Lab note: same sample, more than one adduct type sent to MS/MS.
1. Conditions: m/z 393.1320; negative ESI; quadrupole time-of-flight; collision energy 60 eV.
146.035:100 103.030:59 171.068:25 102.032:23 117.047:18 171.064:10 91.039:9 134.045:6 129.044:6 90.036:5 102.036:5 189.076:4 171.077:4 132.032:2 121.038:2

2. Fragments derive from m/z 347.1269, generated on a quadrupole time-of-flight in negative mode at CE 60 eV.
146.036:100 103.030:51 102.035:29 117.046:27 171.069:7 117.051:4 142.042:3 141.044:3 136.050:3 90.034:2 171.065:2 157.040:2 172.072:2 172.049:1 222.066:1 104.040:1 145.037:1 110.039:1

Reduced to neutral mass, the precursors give 348.1338 from 393.1320 as [M+HCOO]-, 348.1342 from 347.1269 as [M-H]-.
Q: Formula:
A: C18H16N6O2
Q: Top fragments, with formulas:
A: from the [M-H]- precursor, 171.069 C9H7N4-; 146.036 C7H4N3O-; 117.046 C7H5N2-; 102.035 C7H4N-
Q: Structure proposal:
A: N#Cc1ccc(NCC(=O)NCCc2noc(-c3ccccn3)n2)cc1
